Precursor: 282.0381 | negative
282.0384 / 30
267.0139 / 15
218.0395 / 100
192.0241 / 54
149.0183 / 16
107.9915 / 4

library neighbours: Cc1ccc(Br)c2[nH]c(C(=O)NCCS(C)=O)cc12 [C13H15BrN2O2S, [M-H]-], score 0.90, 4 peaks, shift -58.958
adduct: [M-H]-
candidate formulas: C11H10F5NS (-0.1 ppm), C11H13N3O2S2 (+1.6 ppm), C11H10FN3O3S (+9.5 ppm); 45 CHNOPSFCl formulas within 10 ppm
formula: C11H13N3O2S2
precursor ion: C11H12N3O2S2-
fragments: 267.0139 C10H9N3O2S2-, 218.0395 C10H8N3OS-, 192.0241 C8H6N3OS-, 149.0183 C7H5N2S-
rdbe: 7
smiles: CS(=O)CCNC(=O)c1cc(-c2cccs2)n[nH]1
name: N-(2-methanesulfinylethyl)-3-(thiophen-2-yl)-1H-pyrazole-5-carboxamide
instrument: Bruker timsTOF Pro 2
collision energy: 20 eV
ccs: 167.1
